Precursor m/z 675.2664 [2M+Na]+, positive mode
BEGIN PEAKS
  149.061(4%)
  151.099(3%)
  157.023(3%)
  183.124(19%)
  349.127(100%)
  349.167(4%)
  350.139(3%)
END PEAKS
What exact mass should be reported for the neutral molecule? 326.1379. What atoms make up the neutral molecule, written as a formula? C17H18N4O3. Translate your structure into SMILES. COCc1ccccc1C(=O)NCCn1nc2ccccn2c1=O. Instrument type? Bruker timsTOF Pro 2. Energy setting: 60 eV. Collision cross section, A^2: 251.4.
